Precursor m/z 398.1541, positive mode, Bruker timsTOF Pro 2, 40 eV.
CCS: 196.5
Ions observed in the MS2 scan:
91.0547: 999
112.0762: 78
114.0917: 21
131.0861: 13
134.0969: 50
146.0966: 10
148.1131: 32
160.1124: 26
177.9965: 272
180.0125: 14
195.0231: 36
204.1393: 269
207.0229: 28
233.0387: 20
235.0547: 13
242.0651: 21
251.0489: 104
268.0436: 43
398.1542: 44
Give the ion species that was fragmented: [M+H]+
Write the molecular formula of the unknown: C21H23N3O3S
Assigned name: N-[(4-benzyl-1,4-oxazepan-2-yl)methyl]-2-(furan-3-yl)-1,3-thiazole-4-carboxamide
Please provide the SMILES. O=C(NCC1CN(Cc2ccccc2)CCCO1)c1csc(-c2ccoc2)n1
